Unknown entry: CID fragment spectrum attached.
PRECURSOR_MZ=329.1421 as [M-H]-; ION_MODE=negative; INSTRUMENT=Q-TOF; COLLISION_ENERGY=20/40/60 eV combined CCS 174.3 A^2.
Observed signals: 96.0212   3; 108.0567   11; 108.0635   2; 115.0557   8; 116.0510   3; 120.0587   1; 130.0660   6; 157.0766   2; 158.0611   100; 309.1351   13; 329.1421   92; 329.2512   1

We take [M-H]-, so the intact neutral weighs 329.1421 + 1.0073 = 330.1494 Da.
Accurate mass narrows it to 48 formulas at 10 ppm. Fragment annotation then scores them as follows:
C17H19FN4O2 +0.5 ppm, 100%
C14H20F2N4O3 -2.9 ppm, 100%
C10H16F2N10O +5.2 ppm, 100%
C15H18F4N4 +7.9 ppm, 99%
In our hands C17H19FN4O2 and C14H20F2N4O3 covered the product ions equally; we went with C17H19FN4O2 (+0.5 ppm, RDBE 10).
Proposed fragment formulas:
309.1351 C17H17N4O2-, loss of hydrogen fluoride (FH)
158.0611 C10H8NO-, loss of C7H10FN3O
130.0660 C9H8N-, loss of C8H10FN3O2
115.0557 C9H7-, loss of C8H11FN4O2
108.0567 C5H6N3-, loss of C12H12FNO2
Answer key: 1-(2-fluorophenyl)-N-{[(2S,3S)-2-(1H-1,2,4-triazol-5-yl)oxolan-3-yl]methyl}cyclopropane-1-carboxamide (C17H19FN4O2); SMILES C1(CNC(=O)C2(c3ccccc3F)CC2)CCOC1c1ncn[nH]1
